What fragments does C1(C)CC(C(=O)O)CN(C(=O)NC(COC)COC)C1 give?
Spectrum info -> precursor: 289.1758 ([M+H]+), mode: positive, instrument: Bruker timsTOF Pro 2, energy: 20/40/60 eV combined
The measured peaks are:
79.0552 3
81.0707 6
98.0971 24
120.1028 3
126.0920 5
142.0870 21
144.1025 21
170.0819 6
225.1245 2
239.1399 4
257.1503 100
289.1763 15
